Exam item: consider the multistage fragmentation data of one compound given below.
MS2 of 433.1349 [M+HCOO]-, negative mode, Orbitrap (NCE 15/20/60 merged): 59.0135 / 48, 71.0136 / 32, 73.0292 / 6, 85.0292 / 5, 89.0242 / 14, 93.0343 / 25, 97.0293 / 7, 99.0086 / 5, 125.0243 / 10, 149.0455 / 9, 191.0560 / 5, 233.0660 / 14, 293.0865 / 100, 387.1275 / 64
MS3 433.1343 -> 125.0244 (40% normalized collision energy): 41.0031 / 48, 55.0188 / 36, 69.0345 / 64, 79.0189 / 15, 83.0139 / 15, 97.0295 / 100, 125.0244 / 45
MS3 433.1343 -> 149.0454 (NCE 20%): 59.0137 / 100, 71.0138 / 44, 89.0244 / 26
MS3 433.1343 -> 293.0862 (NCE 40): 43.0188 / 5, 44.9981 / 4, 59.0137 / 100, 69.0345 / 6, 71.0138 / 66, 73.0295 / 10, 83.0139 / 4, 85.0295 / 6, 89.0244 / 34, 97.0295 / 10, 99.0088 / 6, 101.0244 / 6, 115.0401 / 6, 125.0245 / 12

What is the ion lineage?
C18H25O12- -(C12H20O9)-> C6H5O3-
C18H25O12- -(C13H16O7)-> C5H9O5-
C18H25O12- -(C7H8O3)-> C11H17O9-
{"formula": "C17H24O10", "smiles": "OCC1(O)COC(OCC2OC(Oc3ccccc3)C(O)C(O)C2O)C1O"}
